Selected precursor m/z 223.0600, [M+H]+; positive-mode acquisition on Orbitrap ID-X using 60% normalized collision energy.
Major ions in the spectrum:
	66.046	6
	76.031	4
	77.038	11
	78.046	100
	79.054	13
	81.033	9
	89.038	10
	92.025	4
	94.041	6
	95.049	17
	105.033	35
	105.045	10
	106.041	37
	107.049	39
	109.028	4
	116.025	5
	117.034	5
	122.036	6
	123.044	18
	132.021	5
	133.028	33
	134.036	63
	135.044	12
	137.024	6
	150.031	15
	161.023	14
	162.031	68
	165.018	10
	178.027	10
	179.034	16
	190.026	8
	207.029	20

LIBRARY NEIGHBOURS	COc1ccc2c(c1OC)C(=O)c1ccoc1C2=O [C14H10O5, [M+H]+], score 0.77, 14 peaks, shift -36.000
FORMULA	C11H10O5
FRAGMENTS	207.029 C10H7O5+, 179.034 C9H7O4+, 162.031 C9H6O3+, 134.036 C8H6O2+, 133.028 C8H5O2+
SMILES	COc1cc2ccc(=O)oc2c(O)c1OC
NAME	Fraxidin
REPORTED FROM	Saposhnikovia divaricata, Salsola laricifolia and others
